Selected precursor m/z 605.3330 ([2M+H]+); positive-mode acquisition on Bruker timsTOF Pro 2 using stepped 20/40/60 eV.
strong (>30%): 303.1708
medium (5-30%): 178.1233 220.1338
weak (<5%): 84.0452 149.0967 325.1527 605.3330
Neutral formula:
C17H22N2O3
Which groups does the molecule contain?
amide; lactam; methoxy; benzene ring
Structural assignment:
COc1cccc2c1CCN(C(=O)CC1CCC(=O)N1)CC2
